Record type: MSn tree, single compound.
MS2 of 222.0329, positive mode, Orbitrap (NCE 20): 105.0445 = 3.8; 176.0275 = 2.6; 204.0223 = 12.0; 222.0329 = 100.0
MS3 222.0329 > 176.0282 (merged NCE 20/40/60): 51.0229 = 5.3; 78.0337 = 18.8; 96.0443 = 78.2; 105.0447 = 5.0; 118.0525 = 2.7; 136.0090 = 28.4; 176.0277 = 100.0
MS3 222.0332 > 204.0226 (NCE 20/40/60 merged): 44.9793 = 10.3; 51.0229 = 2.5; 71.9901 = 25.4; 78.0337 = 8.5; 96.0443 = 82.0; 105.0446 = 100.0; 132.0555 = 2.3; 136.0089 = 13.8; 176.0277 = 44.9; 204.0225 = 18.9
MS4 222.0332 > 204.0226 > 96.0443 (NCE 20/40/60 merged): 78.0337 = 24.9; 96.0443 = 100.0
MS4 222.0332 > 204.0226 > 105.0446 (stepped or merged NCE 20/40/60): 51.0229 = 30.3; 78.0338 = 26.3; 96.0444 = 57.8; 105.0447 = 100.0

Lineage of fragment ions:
C9H8N3O2S+ -(CH2O2)-> C8H6N3S+
C9H8N3O2S+ -(H2O)-> C9H6N3OS+
1. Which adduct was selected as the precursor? [M+H]+
2. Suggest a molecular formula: C9H7N3O2S
3. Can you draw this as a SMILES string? O=C(O)c1csc(Nc2ccccn2)n1
